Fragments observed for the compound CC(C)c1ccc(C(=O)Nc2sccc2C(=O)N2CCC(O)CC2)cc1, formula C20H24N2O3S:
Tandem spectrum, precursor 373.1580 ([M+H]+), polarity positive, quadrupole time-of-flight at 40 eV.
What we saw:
84.081 (9, C5H10N+), 91.055 (3, C7H7+), 102.092 (17, C5H12NO+), 119.086 (3, C9H11+), 147.081 (100, C10H11O+), 272.075 (13, C15H14NO2S+)
